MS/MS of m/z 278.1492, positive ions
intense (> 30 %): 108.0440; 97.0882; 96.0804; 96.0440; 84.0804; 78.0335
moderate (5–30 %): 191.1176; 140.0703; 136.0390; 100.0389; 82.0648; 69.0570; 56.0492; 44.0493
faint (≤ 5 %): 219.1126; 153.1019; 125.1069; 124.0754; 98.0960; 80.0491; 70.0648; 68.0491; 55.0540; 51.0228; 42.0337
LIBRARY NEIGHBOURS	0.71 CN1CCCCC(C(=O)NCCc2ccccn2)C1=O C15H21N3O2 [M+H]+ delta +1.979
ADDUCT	[M+H]+
FORMULA	C14H19N3O3
FRAGMENTS	191.1176 C11H15N2O+; 140.0703 C7H10NO2+; 108.0440 C6H6NO+; 97.0882 C6H11N+; 96.0804 C6H10N+; 96.0440 C5H6NO+; 84.0804 C5H10N+; 78.0335 C5H4N+
RDBE	7
SMILES	CNC(=O)C1CCCCN1C(=O)COc1cccnc1
INSTRUMENT	Orbitrap ID-X
COLLISION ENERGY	NCE 60
